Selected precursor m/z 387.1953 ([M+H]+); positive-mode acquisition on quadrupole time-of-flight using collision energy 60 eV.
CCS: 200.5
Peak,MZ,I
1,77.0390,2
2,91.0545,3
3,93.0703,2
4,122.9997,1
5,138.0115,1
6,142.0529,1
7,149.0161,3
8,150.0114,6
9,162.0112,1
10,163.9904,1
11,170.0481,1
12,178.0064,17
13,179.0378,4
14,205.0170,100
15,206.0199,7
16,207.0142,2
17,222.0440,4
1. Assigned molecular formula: C21H27ClN4O
2. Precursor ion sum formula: C21H28ClN4O+
3. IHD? 10
4. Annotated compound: N-{8-azabicyclo[3.2.1]octan-3-yl}-1-tert-butyl-3-(2-chlorophenyl)-1H-pyrazole-4-carboxamide
5. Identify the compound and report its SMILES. c1cccc(Cl)c1-c1nn(C(C)(C)C)cc1C(=O)NC1CC2CCC(C1)N2
